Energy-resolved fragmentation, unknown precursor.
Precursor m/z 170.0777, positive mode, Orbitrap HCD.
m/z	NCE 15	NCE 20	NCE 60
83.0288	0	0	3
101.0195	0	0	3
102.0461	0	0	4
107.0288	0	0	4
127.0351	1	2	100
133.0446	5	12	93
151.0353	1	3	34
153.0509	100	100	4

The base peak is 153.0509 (C9H7F2+) when the collision energy is low and 127.0351 (C7H5F2+) when it is high.
adduct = [M+H]+
fragments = 153.0509 C9H7F2+, 133.0446 C9H6F+, 127.0351 C7H5F2+
formula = C9H9F2N
smiles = NC1CC1c1ccc(F)c(F)c1
